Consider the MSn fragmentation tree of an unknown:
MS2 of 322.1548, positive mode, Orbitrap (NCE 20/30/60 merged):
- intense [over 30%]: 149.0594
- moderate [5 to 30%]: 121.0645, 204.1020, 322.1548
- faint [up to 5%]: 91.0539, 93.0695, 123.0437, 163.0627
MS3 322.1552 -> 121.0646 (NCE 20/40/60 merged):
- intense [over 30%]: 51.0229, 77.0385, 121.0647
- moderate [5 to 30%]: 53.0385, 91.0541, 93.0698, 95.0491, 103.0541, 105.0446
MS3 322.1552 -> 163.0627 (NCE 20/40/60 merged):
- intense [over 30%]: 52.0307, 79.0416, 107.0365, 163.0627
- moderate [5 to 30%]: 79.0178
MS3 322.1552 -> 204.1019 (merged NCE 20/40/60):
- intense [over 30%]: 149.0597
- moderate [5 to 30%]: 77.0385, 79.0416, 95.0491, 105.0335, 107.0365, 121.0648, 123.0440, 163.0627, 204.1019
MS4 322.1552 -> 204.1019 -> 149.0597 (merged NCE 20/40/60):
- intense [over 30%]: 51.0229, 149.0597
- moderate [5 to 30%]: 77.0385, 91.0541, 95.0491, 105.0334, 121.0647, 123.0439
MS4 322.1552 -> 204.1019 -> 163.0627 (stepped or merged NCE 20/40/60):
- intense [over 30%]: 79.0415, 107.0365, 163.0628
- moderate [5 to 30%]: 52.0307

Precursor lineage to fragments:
C19H20N3O2+ -(C11H11N3O)-> C8H9O+
C19H20N3O2+ -(C10H11N2)-> C9H9NO2+
C19H20N3O2+ -(C7H6N2)-> C12H14NO2+ -(C3H5N)-> C9H9O2+
C19H20N3O2+ -(C7H6N2)-> C12H14NO2+ -(C3H5)-> C9H9NO2+
- In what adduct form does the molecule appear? [M+H]+
- Molecular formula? C19H19N3O2
- Annotation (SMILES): c1ccc2c(c1)ncn2C1CN(Cc2ccc3c(c2)OCCO3)C1
